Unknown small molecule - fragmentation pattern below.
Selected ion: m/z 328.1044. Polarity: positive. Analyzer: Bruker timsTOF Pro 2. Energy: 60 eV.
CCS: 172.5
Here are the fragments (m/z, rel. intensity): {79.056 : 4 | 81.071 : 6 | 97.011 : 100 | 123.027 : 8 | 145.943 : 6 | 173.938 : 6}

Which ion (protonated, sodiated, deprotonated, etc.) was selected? [M+H]+. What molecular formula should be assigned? C15H21NO3S2. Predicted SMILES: CS(=O)(=O)C1CN(C(=O)C2(c3cccs3)CCCCC2)C1. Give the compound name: 3-methanesulfonyl-1-[1-(thiophen-2-yl)cyclohexanecarbonyl]azetidine.
